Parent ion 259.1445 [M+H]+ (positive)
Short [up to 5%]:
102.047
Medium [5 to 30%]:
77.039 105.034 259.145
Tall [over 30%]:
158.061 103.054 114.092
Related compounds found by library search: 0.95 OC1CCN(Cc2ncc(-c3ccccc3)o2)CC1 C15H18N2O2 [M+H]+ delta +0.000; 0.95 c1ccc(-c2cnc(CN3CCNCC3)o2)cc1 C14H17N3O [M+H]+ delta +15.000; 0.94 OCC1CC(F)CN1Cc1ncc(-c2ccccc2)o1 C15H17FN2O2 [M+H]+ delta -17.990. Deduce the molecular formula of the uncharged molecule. C15H18N2O2. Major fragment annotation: 158.061 C10H8NO+; 114.092 C6H12NO+; 77.039 C6H5+. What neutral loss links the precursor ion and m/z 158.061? C5H11NO. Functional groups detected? tertiary amine, benzene ring, morpholine. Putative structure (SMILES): CC1COCCN1Cc1ncc(-c2ccccc2)o1. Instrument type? Bruker timsTOF Pro 2. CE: stepped 20/40/60 eV. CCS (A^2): 162.9.
